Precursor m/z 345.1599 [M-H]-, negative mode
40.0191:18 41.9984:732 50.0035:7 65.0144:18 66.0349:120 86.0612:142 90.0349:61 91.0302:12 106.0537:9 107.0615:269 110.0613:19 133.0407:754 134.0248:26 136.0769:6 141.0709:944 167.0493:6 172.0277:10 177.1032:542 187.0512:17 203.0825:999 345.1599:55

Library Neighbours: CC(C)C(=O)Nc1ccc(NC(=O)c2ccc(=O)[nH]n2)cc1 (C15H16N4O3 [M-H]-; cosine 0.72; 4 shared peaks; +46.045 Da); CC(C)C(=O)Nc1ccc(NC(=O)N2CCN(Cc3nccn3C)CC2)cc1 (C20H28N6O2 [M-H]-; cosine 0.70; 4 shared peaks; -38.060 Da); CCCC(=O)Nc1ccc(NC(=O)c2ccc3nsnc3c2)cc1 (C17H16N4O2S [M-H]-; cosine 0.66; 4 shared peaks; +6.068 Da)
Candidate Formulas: C22H22N2O2 (-2.7 ppm), C16H27ClN2O4 (+3.6 ppm), C16H27ClF4O (-4.3 ppm), C13H29F2N2O2PS (+4.7 ppm); 26 CHNOPSFCl formulas within 5 ppm
Formula: C22H22N2O2
Fragments: 203.0825 C11H11N2O2-; 141.0709 C11H9-; 133.0407 C7H5N2O-
Diagnostic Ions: 41.9984 = cyanate
Smiles: c1ccc(NC(=O)C(C)C)cc1NC(=O)Cc1cccc2ccccc12
Instrument: Orbitrap ID-X, MSn scans merged into one pseudo-MS2
Collision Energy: merged NCE 20/30/40/60
